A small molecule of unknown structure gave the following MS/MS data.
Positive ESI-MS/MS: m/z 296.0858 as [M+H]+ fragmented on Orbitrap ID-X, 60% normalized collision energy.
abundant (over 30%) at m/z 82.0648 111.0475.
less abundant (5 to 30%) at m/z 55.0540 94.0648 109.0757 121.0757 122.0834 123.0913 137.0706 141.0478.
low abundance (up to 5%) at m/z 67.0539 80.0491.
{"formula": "C13H14FN3O2S", "smiles": "O=S(=O)(Nc1ccc(F)cc1)c1cn2c(n1)CCCC2"}
